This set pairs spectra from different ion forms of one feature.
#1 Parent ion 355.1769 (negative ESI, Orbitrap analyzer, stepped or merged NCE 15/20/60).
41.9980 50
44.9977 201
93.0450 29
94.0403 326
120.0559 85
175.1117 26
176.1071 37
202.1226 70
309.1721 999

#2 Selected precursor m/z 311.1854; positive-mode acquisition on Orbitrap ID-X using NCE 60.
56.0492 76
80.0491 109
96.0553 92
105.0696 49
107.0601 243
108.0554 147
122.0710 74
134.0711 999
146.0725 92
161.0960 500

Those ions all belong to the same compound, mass 310.1787 from 355.1769 as [M+HCOO]-; 310.1781 from 311.1854 as [M+H]+.
{"formula": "C18H22N4O", "fragments": "from the [M+H]+ precursor, 161.0960 C11H13O+, 134.0711 C7H8N3+, 108.0554 C5H6N3+, 107.0601 C6H7N2+, 96.0553 C4H6N3+", "name": "N-[1-(4-tert-butylbenzoyl)azetidin-3-yl]pyrimidin-4-amine", "smiles": "CC(C)(C)c1ccc(C(=O)N2CC(Nc3ccncn3)C2)cc1"}
